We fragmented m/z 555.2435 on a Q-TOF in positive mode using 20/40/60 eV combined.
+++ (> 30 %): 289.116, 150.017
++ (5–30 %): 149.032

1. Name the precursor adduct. [2M+Na]+
2. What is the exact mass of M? 266.1267
3. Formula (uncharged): C13H18N2O4
4. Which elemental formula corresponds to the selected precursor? C26H36N4NaO8+
5. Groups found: carboxylic acid, amide
6. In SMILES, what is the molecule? Cc1ocnc1C(=O)NC1(C(=O)O)CCC(C)CC1
7. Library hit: 4-methyl-1-(5-methyl-1,3-oxazole-4-amido)cyclohexane-1-carboxylic acid
